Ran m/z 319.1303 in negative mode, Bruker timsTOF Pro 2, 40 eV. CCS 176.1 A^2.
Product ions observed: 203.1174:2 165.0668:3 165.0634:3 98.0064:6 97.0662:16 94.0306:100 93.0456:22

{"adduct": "[M-H]-", "formula": "C16H20N2O5", "groups": "carboxylic acid, amide, pyridine, pyrrolidine", "smiles": "CC(Oc1cccnc1)C(=O)N1CC2COCCC2(C(=O)O)C1"}
